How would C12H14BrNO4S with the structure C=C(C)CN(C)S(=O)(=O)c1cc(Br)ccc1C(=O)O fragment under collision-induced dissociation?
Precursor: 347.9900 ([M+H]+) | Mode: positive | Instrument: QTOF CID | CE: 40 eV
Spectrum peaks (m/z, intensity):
mz,intensity
275.934,488
262.902,271
211.971,718
198.940,999
142.950,213
104.050,158
85.089,501
70.065,177
Ion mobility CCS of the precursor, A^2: 161.6
